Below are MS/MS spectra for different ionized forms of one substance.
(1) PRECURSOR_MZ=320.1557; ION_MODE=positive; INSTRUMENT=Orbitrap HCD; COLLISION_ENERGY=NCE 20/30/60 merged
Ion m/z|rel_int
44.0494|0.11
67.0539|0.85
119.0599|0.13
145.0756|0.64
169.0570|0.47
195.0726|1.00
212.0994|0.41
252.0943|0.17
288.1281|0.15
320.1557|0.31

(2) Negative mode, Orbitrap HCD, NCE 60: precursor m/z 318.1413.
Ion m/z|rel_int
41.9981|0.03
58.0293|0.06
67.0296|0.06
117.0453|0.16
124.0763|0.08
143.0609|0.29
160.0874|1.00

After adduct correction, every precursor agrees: 319.1484 from 320.1557 as [M+H]+; 319.1486 from 318.1413 as [M-H]-.
Q: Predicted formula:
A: C17H19F2N3O
Q: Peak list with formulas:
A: from the [M+H]+ precursor, 212.0994 C10H12F2N3+, 195.0726 C10H9F2N2+, 169.0570 C8H7F2N2+, 145.0756 C9H9N2+, 67.0539 C5H7+
Q: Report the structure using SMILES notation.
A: CC(NC(=O)CC1C=CCC1)c1nc2ccccc2n1C(F)F
